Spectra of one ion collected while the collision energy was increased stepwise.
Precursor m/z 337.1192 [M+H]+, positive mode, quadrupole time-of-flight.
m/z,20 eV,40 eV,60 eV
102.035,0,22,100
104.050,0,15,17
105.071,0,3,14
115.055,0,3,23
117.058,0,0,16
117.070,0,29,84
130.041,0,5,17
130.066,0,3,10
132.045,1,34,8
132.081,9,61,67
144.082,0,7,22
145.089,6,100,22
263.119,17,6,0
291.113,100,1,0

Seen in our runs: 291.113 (C18H15N2O2+) tops the low-energy scan, 102.035 (C7H4N+) tops the high-energy scan.
{"fragments": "291.113 C18H15N2O2+, 263.119 C17H15N2O+, 145.089 C10H11N+, 144.082 C10H10N+, 132.081 C9H10N+, 132.045 C8H6NO+, 130.066 C9H8N+, 130.041 C9H6O+", "formula": "C19H16N2O4", "name": "2-[2-(4-cyanophenoxy)acetyl]-1,2,3,4-tetrahydroisoquinoline-1-carboxylic acid", "smiles": "N#Cc1ccc(OCC(=O)N2CCc3ccccc3C2C(=O)O)cc1"}
